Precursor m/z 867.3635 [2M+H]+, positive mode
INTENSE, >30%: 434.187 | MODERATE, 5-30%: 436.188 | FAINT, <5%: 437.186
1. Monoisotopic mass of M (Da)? 433.1784
2. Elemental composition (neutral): C20H27N5O4S
3. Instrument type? Bruker timsTOF Pro 2
4. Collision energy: 40 eV
5. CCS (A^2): 273.6
